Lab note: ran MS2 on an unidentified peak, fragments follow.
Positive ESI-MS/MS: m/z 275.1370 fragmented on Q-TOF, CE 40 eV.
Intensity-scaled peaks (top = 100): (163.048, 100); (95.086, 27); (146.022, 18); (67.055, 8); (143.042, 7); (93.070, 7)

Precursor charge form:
[M+H]+
Proposed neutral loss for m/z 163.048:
C7H12O
Based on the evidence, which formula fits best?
C13H17F3N2O
Calculate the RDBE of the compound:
5
Propose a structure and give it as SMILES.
OCC1CCC(Nc2ccc(C(F)(F)F)cn2)CC1
